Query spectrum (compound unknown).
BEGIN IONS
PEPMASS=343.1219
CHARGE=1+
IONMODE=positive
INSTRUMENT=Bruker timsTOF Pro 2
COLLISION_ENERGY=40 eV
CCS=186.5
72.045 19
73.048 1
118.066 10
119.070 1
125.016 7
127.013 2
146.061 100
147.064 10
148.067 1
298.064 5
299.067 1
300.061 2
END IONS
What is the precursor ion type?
[M+H]+
Annotated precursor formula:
C19H20ClN2O2+
Formula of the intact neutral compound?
C19H19ClN2O2
Suggested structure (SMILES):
CN(C)C(=O)c1ccc2c(c1)CCN2C(=O)Cc1ccccc1Cl
